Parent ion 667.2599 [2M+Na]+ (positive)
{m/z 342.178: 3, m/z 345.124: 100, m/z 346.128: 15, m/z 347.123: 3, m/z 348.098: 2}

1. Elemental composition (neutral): C16H22N2O3S
2. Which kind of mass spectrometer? Bruker timsTOF Pro 2
3. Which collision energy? 20 eV
4. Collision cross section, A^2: 245.8
